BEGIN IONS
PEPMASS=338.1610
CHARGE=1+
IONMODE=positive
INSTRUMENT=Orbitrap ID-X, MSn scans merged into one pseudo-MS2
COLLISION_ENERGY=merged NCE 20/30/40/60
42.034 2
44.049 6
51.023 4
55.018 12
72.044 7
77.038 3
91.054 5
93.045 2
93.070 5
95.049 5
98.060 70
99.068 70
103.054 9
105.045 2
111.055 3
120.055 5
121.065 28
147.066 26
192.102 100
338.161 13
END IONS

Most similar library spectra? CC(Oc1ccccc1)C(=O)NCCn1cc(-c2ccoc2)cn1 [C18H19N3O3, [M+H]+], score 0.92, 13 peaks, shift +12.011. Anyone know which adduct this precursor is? [M+H]+. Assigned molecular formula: C18H19N5O2. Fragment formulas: 192.102 C11H14NO2+, 147.066 C7H7N4+, 121.065 C8H9O+, 103.054 C8H7+, 98.060 C5H8NO+, 72.044 C3H6NO+, 55.018 C3H3O+, 44.049 C2H6N+. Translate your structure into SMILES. CC(Oc1ccccc1)C(=O)NCCn1ccnc1-c1cnccn1.
